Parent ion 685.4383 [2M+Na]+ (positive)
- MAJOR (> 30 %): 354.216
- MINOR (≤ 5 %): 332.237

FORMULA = C19H29N3O2
FRAGMENTS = 354.216 C19H29N3NaO2+
INSTRUMENT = Bruker timsTOF Pro 2
COLLISION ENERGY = 20 eV
CCS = 267.2
